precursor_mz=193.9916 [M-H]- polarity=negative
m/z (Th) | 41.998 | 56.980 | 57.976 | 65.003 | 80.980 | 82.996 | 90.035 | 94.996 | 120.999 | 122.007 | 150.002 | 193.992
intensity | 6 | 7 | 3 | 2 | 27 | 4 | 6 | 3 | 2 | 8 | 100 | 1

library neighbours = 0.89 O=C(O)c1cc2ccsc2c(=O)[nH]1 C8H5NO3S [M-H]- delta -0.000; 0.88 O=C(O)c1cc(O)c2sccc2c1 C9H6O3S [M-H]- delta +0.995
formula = C8H5NO3S
precursor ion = C8H4NO3S-
groups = carboxylic acid; pyridine; thiophene
smiles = O=C(O)c1cc2cc[nH]c(=O)c2s1
instrument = Orbitrap ID-X, MSn scans merged into one pseudo-MS2
collision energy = NCE 15/20/40/60 merged
